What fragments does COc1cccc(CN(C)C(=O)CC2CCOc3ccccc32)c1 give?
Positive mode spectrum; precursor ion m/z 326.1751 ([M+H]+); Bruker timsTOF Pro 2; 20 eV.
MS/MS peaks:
**High** 121.065 [C8H9O+], 152.108 [C9H14NO+], 253.123, 326.176 [C20H24NO3+]
**Mid** 133.065 [C9H9O+], 147.081 [C10H11O+], 187.077 [C12H11O2+], 218.118 [C13H16NO2+]
**Low** 91.055 [C7H7+], 204.101 [C12H14NO2+]
